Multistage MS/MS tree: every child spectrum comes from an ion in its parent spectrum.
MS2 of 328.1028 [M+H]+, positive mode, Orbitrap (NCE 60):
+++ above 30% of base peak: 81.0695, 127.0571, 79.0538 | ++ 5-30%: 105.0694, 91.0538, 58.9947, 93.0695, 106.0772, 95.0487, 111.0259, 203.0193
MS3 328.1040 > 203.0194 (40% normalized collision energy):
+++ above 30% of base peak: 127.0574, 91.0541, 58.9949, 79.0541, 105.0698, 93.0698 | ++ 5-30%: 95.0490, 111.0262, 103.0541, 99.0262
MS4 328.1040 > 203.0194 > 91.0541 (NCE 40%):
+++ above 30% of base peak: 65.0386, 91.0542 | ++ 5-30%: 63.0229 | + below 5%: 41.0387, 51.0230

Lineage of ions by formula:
C15H22NO3S2+ -(C7H11NO)-> C8H11O2S2+ -(CH4O2S2)-> C7H7+
Formula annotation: C15H21NO3S2. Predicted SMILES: C1=CCC(C(=O)NS(=O)(=O)c2ccc(C(C)(C)C)s2)CC1.
